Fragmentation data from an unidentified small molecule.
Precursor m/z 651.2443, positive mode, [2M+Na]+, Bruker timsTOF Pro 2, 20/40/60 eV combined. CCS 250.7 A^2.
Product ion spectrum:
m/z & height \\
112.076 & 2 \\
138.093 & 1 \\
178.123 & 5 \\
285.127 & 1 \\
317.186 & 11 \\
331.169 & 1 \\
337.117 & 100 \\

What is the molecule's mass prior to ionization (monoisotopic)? 314.1267
Deduce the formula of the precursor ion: C34H36N4NaO8+
Which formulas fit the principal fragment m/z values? 337.117 C17H18N2NaO4+
Write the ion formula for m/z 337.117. C17H18N2NaO4+
Suggest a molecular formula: C17H18N2O4
Unsaturation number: 10
Functional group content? amide, methoxy, benzene ring
Proposed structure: O=C(CNC(=O)c1ccccc1OC)Nc1cccc(OC)c1
